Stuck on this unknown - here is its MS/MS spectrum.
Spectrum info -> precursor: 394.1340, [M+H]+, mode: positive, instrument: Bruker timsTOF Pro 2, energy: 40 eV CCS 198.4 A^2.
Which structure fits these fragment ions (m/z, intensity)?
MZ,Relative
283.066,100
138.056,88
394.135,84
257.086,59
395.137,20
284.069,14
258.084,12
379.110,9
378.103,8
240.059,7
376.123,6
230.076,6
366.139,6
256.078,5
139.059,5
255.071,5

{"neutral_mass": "393.1259", "fragments": "379.110 C19H17N5O2S+, 283.066 C14H11N4OS+, 258.084 C12H12N5S+, 257.086 C13H13N4S+, 138.056 C7H8NO2+", "formula": "C20H19N5O2S", "smiles": "CC(C)c1ocnc1C(=O)Nc1nc(-c2ccccc2)c(-c2nccn2C)s1"}
